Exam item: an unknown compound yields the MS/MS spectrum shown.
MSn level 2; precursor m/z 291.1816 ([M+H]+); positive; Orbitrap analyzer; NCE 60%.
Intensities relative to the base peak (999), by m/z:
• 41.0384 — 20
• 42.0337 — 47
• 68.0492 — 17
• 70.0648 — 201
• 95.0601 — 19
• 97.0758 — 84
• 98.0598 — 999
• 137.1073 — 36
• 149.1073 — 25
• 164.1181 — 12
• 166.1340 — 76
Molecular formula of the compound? C15H22N4O2
Assigned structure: Cc1cc(C2CCCN(C(=O)C3CCC(=O)N3C)C2)n[nH]1
